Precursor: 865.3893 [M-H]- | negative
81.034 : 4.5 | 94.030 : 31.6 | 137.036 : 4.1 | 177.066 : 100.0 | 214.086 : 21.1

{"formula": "C45H54N8O10", "smiles": "O=C1C2CCCN2C(=O)C(CC)NC(=O)C(NC(=O)c2ncccc2O)C(C)OC(=O)C(c2ccccc2)NC(=O)C2CC(=O)CCN2C(=O)C(Cc2ccc(N(C)C)cc2)N1C", "name": "Pristinamycin IA", "main_family": "Streptomycetaceae", "instrument": "Orbitrap ID-X", "collision_energy": "merged NCE 20/30/60"}
